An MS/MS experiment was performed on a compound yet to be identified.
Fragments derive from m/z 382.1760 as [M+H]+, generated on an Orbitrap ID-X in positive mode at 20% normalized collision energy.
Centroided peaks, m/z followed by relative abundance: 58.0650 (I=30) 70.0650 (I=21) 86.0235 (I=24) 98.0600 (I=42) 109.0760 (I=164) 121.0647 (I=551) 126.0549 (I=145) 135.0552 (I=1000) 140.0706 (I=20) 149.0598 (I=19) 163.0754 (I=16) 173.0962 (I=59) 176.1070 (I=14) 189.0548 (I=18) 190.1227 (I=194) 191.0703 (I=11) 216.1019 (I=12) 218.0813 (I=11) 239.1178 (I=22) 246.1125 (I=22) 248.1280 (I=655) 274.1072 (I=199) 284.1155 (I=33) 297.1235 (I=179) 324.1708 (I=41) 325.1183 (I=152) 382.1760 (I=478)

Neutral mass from [M+H]+: 382.1760 - 1.0073 = 381.1687 Da.
Within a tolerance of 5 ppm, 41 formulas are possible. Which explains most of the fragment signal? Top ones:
C19H25F2N3OS +0.2 ppm, 92%
C21H23N3O4 -0.3 ppm, 100%
C12H25FN7O4P -0.6 ppm, 100%
C11H21F2N9O4 +0.7 ppm, 98%
C16H24ClN7O2 +1.9 ppm, 90%
Result: C21H23N3O4 (-0.3 ppm, RDBE 12). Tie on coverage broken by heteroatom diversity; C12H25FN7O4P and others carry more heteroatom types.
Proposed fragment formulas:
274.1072 C15H16NO4+, loss of C6H8N2
248.1280 C14H18NO3+, loss of C7H6N2O
190.1227 C12H16NO+, loss of C9H8N2O3
135.0552 C7H7N2O+, loss of C14H17NO3
121.0647 C8H9O+, loss of C13H15N3O3
ID: c1cc(OC)ccc1C1C(C(=O)NCc2ccncc2)OCC(=O)N1C1CC1  FORMULA: C21H23N3O4
